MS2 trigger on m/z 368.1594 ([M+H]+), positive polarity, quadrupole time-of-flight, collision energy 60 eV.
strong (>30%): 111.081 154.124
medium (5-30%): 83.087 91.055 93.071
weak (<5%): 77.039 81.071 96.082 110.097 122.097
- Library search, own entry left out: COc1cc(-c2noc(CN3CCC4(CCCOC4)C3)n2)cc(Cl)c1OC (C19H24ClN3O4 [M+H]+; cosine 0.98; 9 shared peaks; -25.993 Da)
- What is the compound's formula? C18H20F3N3O2
- SMILES: C(c1nc(-c2cccc(C(F)(F)F)c2)no1)N1CCC2(CCCOC2)C1
